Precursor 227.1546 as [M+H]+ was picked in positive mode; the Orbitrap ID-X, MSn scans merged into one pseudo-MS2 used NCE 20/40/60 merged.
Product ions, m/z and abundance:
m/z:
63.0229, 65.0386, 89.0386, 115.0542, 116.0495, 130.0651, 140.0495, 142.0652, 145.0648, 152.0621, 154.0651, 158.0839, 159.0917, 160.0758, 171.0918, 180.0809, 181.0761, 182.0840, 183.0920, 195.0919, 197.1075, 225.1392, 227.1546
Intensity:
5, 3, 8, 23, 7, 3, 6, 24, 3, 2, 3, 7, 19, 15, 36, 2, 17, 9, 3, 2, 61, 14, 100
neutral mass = 226.1470
precursor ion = C15H19N2+
fragments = 197.1075 C13H13N2+; 182.0840 C12H10N2+; 171.0918 C11H11N2+; 159.0917 C10H11N2+; 142.0652 C10H8N+
neutral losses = C5H11N (piperidine) to 142.0652
formula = C15H18N2
rdbe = 8
class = Aminoquinolines and derivatives
groups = benzene ring; pyridine; piperidine
smiles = Cc1cc(N2CCCCC2)nc2ccccc12
